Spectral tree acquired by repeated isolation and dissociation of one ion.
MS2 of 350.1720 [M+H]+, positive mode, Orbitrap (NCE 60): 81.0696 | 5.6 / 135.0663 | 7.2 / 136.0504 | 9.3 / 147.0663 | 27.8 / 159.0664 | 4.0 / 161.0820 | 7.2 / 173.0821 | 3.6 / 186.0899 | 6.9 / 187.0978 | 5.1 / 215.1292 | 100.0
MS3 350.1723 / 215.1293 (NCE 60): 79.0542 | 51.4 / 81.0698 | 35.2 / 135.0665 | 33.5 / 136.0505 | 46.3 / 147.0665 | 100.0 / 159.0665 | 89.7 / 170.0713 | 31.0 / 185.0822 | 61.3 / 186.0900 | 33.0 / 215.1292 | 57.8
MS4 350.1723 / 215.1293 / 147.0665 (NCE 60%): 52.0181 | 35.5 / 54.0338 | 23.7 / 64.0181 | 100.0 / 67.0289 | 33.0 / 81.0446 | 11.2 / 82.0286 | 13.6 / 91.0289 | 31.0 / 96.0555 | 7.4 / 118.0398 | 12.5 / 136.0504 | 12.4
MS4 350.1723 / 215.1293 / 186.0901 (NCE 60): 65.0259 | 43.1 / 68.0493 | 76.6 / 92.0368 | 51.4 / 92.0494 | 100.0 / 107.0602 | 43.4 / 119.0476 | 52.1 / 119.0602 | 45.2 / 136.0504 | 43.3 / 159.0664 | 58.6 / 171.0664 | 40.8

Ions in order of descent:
C18H20N7O+, minus C6H5N3O gives C12H15N4+, minus C5H8 gives C7H7N4+
C18H20N7O+, minus C6H5N3O gives C12H15N4+, minus C2H5 gives C10H10N4+
Which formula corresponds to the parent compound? C18H19N7O
What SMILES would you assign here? c1cn2nc(OCC3CCN(c4ccn5nccc5n4)CC3)ccc2n1
